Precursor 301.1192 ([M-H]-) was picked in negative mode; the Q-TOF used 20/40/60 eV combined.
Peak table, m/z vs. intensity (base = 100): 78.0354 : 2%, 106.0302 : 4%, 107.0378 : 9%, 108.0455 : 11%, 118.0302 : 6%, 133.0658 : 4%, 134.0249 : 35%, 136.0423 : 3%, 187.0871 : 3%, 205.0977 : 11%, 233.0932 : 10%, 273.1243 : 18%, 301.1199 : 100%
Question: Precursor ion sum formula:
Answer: C16H17N2O4-
Question: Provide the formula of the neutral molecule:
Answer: C16H18N2O4
Question: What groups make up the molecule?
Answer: amide, benzene ring, pyrrolidine
Question: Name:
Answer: N-(1,3-dioxaindan-5-yl)-1-cyclopropanecarbonylpyrrolidine-2-carboxamide
Question: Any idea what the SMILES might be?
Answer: O=C(Nc1ccc2c(c1)OCO2)C1CCCN1C(=O)C1CC1
